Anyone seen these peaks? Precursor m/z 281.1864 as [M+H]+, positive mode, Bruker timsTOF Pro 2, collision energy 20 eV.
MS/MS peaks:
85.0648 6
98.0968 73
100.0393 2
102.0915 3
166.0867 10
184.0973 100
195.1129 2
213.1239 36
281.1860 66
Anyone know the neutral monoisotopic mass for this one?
280.1787
What's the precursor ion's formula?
C15H25N2O3+
Propose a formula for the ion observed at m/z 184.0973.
C9H14NO3+
The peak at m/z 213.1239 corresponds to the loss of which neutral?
C5H8
Based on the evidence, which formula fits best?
C15H24N2O3
Please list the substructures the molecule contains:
amide; lactam
What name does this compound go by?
1-cyclopentyl-5-oxo-N-[(oxolan-2-yl)methyl]pyrrolidine-3-carboxamide
2D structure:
O=C(NCC1CCCO1)C1CC(=O)N(C2CCCC2)C1
